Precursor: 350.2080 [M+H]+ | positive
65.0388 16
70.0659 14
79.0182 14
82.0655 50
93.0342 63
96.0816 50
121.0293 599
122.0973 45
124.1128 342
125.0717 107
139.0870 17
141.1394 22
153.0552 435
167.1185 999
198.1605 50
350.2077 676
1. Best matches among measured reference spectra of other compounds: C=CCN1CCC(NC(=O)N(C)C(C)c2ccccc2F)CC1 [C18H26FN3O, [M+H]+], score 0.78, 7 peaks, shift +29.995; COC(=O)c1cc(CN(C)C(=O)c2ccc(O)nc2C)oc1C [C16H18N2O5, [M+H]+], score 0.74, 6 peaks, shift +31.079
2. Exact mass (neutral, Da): 349.2002
3. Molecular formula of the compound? C18H27N3O4
4. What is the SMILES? C=CCN1CCC(NC(=O)N(C)Cc2cc(C(=O)OC)c(C)o2)CC1
5. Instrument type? Bruker timsTOF Pro 2
6. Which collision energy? stepped 20/40/60 eV
7. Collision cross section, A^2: 186.4
